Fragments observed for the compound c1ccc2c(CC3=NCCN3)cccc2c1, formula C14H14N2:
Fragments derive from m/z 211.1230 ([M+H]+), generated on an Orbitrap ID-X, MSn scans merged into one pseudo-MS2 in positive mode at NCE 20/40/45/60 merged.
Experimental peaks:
211.1228   100 | 141.0696   59 | 115.0540   39 | 44.0493   30 | 89.0384   6 |
65.0384   4 | 63.0228   4 | 91.0541   3 | 168.0807   2
